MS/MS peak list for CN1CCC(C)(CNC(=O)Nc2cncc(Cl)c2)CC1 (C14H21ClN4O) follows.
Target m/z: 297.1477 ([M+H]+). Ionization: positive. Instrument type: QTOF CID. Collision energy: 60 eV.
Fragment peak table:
tall: [119.025 [C6H3N2O+]; 155.002 [C6H4ClN2O+]]
medium: [76.020 [C5H2N+]; 91.030; 93.046 [C5H5N2+]; 98.097 [C6H12N+]; 99.996; 111.996 [C5H3ClN+]; 112.113 [C7H14N+]; 126.129 [C8H16N+]; 129.022 [C5H6ClN2+]; 169.134 [C9H17N2O+]]
short: [82.066 [C5H8N+]; 83.073 [C5H9N+]; 84.082 [C5H10N+]; 96.081 [C6H10N+]]
CCS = 174.3
